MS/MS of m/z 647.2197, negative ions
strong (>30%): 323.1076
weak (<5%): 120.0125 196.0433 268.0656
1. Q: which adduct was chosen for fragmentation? [2M-H]-
2. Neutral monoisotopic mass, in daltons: 324.1144
3. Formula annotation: C15H20N2O4S
4. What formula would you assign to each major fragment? 268.0656 C12H14NO4S-; 196.0433 C9H10NO2S-
5. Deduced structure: C=CCNS(=O)(=O)c1cccc(C(=O)NC2CCCOC2)c1
6. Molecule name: N-(oxan-3-yl)-3-[(prop-2-en-1-yl)sulfamoyl]benzamide
7. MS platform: Bruker timsTOF Pro 2
8. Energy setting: 40 eV
9. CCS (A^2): 241.0
